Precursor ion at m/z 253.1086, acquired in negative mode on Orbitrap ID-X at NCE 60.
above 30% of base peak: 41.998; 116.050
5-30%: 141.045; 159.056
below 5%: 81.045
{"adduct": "[M-H]-", "neutral_mass": "254.1168", "candidate_formulas": "C14H22S2 (-1.6 ppm), C9H14F4N4 (+1.6 ppm), C13H18O5 (+1.8 ppm), C14H14N4O (-3.5 ppm); 8 CHNOPSFCl formulas within 5 ppm", "formula": "C14H14N4O", "precursor_ion": "C14H13N4O-", "fragments": "141.045 C9H5N2-; 116.050 C8H6N-; 41.998 CNO-", "smiles": "Cc1cc(CNC(=O)c2cc3ccccc3[nH]2)n[nH]1"}
